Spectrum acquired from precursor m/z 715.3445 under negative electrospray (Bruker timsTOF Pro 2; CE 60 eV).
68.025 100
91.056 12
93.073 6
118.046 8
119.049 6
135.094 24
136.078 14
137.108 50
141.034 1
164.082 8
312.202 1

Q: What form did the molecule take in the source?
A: [2M-H]-
Q: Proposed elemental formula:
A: C17H22N6O3
Q: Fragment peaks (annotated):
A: 164.082 C8H10N3O-; 136.078 C8H10NO-; 135.094 C8H11N2-; 119.049 C8H7O-; 93.073 C7H9-; 91.056 C7H7-; 68.025 C2H2N3-
Q: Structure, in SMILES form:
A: c1c(C(=O)O)nnn1C1CCCCC1NC(=O)CCC1(CCC#C)N=N1
